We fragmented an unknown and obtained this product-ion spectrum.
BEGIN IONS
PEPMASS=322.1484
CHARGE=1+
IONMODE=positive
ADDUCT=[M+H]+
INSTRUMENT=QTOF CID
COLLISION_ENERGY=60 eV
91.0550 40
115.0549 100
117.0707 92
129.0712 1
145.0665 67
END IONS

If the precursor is [M+H]+, then M = 322.1484 - 1.0073 = 321.1411 Da.
Accurate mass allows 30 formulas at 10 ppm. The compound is C17H23NO3S (+3.9 ppm, 7 rings plus double bonds).
Explaining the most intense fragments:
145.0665 C10H9O+, loss of C7H15NO2S
117.0707 C9H9+, loss of C8H15NO3S
115.0549 C9H7+, loss of C8H17NO3S
91.0550 C7H7+, loss of C10H17NO3S; benzyl/tropylium
Candidate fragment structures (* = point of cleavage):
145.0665 *C(=O)c1ccc2c(c1)CCC2
117.0707 *c1ccc2c(c1)CCC2
115.0549 *c1ccc2c(c1)CCC2
Identified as CC(CS(C)(=O)=O)N(C(=O)c1ccc2c(c1)CCC2)C1CC1 (molecular formula C17H23NO3S).
